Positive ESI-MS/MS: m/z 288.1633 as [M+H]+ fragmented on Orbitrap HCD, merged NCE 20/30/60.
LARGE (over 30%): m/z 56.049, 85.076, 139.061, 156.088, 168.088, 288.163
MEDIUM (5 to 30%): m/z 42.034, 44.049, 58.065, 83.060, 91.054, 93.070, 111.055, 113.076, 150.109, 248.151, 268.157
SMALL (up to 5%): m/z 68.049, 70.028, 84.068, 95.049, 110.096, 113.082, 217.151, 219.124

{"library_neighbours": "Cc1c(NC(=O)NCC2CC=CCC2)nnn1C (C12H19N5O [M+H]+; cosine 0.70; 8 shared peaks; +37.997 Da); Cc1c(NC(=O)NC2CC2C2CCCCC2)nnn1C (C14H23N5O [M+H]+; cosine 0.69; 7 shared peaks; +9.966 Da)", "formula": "C12H19F2N5O", "fragments": "168.088 C6H10N5O+; 156.088 C5H10N5O+; 139.061 C5H7N4O+; 85.076 C4H9N2+; 56.049 C3H6N+", "rdbe": "5", "groups": "urea", "smiles": "Cc1c(NC(=O)NCC2CCCCC2(F)F)nnn1C"}
